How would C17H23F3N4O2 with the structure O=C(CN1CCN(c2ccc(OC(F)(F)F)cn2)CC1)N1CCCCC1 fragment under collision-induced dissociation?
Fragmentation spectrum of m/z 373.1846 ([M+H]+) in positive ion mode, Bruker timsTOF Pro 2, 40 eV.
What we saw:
82.065 | 15% C5H8N+; 179.044 | 7% C6H6F3N2O+; 203.043 | 6% C8H6F3N2O+; 205.059 | 96% C8H8F3N2O+; 217.058 | 5% C9H8F3N2O+;
229.059 | 6% C10H8F3N2O+; 231.075 | 79% C10H10F3N2O+; 245.078 | 12%; 260.101 | 100% C11H13F3N3O+
Collision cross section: 192.3
